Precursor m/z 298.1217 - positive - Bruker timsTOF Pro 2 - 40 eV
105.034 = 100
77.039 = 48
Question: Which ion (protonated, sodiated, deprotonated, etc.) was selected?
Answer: [M+H]+
Question: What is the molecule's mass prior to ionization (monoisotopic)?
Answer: 297.1147
Question: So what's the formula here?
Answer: C13H19N3O3S
Question: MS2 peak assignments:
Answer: 105.034 C7H5O+, 77.039 C6H5+
Question: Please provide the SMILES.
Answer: C1CN(C(=O)c2ccccc2)CCN1S(=O)(=O)N(C)C
